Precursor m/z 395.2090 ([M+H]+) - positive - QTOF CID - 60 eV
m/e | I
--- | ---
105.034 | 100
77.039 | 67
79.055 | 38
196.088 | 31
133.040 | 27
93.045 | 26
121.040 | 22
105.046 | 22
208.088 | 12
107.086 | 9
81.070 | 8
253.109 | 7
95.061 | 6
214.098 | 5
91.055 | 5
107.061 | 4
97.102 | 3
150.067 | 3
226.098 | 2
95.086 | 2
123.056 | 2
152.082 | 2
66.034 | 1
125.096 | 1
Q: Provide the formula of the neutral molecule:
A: C22H26N4O3
Q: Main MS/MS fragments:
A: 196.088 C12H10N3+, 133.040 C7H5N2O+, 105.034 C7H5O+, 79.055 C6H7+, 77.039 C6H5+
Q: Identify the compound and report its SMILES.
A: O=C(CCC1CCCC1)NCC(=O)Nc1ccc(NC(=O)c2ccccc2)nc1
Q: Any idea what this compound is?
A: N-{5-[2-(3-cyclopentylpropanamido)acetamido]pyridin-2-yl}benzamide
